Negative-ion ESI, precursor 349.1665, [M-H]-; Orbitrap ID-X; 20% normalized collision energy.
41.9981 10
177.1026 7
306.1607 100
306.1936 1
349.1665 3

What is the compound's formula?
C20H22N4O2
What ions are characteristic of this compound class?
41.9981 = cyanate
Number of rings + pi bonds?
12
List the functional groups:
amide; urea; benzene ring; indole
Proposed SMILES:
CC(NC(=O)C(Cc1c[nH]c2ccccc12)NC(N)=O)c1ccccc1
